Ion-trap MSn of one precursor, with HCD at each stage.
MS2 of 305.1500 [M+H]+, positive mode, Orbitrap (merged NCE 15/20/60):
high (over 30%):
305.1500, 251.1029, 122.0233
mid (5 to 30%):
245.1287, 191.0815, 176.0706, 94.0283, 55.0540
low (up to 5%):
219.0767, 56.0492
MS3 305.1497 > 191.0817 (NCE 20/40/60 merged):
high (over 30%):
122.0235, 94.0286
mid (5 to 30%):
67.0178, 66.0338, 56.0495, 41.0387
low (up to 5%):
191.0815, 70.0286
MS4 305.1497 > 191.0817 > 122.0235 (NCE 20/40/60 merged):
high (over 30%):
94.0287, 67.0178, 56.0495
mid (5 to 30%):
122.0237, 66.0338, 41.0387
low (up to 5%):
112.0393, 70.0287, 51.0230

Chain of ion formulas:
C16H21N2O4+ -(C6H10O2)-> C10H11N2O2+ -(C4H7N)-> C6H4NO2+
- Based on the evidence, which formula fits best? C16H20N2O4
- Annotation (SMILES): COC(=O)C1CCCN1C(=O)c1ccnc(OCC2CC2)c1
